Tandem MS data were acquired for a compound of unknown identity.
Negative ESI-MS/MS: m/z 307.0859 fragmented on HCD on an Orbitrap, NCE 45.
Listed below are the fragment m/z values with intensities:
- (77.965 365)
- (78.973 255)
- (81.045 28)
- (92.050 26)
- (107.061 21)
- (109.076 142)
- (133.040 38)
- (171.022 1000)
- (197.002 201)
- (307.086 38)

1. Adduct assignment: [M-H]-
2. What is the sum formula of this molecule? C13H16N4O3S
3. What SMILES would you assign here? CCn1ncc(C(=O)Nc2ccc(S(N)(=O)=O)cc2)c1C
